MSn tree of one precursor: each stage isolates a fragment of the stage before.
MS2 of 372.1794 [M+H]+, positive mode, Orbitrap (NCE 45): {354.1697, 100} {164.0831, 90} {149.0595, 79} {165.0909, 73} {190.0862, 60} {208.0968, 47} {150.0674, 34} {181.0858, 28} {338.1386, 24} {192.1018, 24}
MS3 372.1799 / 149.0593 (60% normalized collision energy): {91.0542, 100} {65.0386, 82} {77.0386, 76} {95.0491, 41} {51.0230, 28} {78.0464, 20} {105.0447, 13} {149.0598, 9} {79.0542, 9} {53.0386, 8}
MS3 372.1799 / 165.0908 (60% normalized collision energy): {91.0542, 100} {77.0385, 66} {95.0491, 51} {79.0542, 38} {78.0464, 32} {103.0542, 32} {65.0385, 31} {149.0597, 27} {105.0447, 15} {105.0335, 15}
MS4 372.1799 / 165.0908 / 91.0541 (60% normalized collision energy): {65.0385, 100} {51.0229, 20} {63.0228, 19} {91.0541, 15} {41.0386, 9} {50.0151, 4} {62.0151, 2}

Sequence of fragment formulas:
C21H26NO5+, minus C12H17NO3 gives C9H9O2+
C21H26NO5+, minus C11H13NO3 gives C10H13O2+, minus C3H6O2 gives C7H7+
formula	C21H25NO5
class	Alkaloids and derivatives / Protoberberine alkaloids and derivatives
smiles	COc1cc2c(cc1OC)C1Cc3ccc(OC)c(OC)c3C[N+]1([O-])CC2
name	Corynoxidine
reported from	Stephania rotunda, Stephania glabra, Berberis nummularia and 3 more
